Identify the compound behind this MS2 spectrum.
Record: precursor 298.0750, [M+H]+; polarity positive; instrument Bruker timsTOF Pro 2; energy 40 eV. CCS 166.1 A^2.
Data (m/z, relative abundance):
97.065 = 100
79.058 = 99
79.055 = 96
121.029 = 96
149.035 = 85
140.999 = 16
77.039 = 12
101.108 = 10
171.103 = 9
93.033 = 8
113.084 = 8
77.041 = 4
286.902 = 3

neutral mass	297.0671
precursor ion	C13H16NO5S+
fragments	140.999 C6H5O2S+, 121.029 C7H5O2+, 113.084 C6H11NO+, 97.065 C6H9O+, 93.033 C6H5O+, 79.055 C6H7+, 77.039 C6H5+
diagnostic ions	77.039 = phenyl
formula	C13H15NO5S
rdbe	7
groups	carboxylic acid; sulfonamide; benzene ring
smiles	C12CCC(O1)C(NS(=O)(=O)c1ccc(C(=O)O)cc1)C2
